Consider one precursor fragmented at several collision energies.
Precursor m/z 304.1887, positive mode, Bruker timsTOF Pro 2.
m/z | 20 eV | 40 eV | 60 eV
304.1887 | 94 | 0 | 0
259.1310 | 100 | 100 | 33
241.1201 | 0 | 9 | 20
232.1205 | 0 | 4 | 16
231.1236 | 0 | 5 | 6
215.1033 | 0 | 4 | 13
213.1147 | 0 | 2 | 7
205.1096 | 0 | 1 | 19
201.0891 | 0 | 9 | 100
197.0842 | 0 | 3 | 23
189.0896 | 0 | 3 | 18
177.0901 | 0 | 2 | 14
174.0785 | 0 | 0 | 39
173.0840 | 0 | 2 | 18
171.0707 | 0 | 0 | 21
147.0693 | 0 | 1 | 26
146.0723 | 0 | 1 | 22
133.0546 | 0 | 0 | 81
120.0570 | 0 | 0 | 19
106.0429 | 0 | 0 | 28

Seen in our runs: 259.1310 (C12H15N6O+) tops the low-energy scan, 201.0891 (C9H9N6+) tops the high-energy scan.
What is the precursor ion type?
[M+H]+
Assign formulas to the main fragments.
259.1310 C12H15N6O+; 241.1201 C12H13N6+; 215.1033 C10H11N6+; 205.1096 C10H13N4O+; 201.0891 C9H9N6+; 189.0896 C8H9N6+; 177.0901 C7H9N6+; 174.0785 C8H8N5+
Give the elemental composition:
C14H21N7O
Inferred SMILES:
CN(C)CC1CC(O)CN1c1cc(Nc2cn[nH]c2)ncn1
